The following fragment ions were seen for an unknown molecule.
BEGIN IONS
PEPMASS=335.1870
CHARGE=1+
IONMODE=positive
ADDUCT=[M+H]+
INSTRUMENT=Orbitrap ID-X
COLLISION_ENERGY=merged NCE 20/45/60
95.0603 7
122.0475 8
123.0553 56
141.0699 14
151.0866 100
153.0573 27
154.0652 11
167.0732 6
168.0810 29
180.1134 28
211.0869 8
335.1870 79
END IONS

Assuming [M+H]+, what neutral mass results? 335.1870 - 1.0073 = 334.1797 Da.
At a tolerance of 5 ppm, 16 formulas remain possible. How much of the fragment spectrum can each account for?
C20H22N4O +1.1 ppm, 100%
C10H20F2N10O +2.3 ppm, 100%
C17H23FN4O2 -2.3 ppm, 97%
C12H26N6O3S +3.0 ppm, 68%
C18H27N2O2P -3.9 ppm, 88%
Tied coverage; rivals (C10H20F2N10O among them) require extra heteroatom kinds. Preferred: C20H22N4O, +1.1 ppm, RDBE 12.
Formulas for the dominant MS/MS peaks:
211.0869 C13H11N2O+, loss of C7H12N2
180.1134 C9H14N3O+, loss of C11H9N
168.0810 C12H10N+, loss of C8H13N3O
154.0652 C11H8N+, loss of C9H15N3O
153.0573 C11H7N+, loss of C9H16N3O
151.0866 C8H11N2O+, loss of C12H12N2
141.0699 C11H9+, loss of C9H14N4O
123.0553 C6H7N2O+, loss of C14H16N2
122.0475 C6H6N2O+, loss of C14H17N2
Everything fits 4-[1-(1-ethyl-3,5-dimethyl-1H-pyrazole-4-carbonyl)-1,2,3,6-tetrahydropyridin-4-yl]benzonitrile, C20H22N4O, SMILES CCn1nc(C)c(C(=O)N2CC=C(c3ccc(C#N)cc3)CC2)c1C.
